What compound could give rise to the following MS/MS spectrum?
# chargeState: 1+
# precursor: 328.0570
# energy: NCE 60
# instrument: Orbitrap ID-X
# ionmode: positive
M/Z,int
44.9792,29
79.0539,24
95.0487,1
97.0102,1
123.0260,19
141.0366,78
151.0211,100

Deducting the [M+H]+ adduct from the precursor gives 328.0570 - 1.0073 = 327.0497 Da.
5 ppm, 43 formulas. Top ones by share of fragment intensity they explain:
C16H13N3OS2 -0.9 ppm, 100%
C10H12F3N3O4S -1.0 ppm, 100%
C13H11F2N3O3S +2.5 ppm, 100%
C18H14ClNOS +3.9 ppm, 100%
Fragment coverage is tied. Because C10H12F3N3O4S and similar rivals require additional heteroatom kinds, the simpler C16H13N3OS2 is chosen (-0.9 ppm; RDBE 12).
The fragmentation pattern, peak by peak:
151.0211 C8H7OS+, loss of C8H7N3S
123.0260 C7H7S+, loss of C9H7N3OS
79.0539 C6H7+, loss of C10H7N3OS2
44.9792 CHS+, loss of C15H13N3OS
Identified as CSc1cccc(C(=O)Nc2nc(-c3ccccn3)cs2)c1 (molecular formula C16H13N3OS2).
